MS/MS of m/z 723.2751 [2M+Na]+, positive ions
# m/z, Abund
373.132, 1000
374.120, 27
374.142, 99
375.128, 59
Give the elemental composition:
C16H22N4O3S
Instrument:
Bruker timsTOF Pro 2
Energy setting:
20 eV
Collision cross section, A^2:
250.8
